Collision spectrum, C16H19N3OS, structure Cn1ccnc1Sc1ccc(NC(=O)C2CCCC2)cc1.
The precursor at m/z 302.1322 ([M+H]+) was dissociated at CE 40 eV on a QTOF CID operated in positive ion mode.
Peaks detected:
69.045 51 C3H5N2+
69.070 46 C5H9+
71.990 324
93.058 296 C6H7N+
113.017 999 C4H5N2S+
206.075 138 C10H12N3S+
302.132 88 C16H20N3OS+
CCS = 180.0
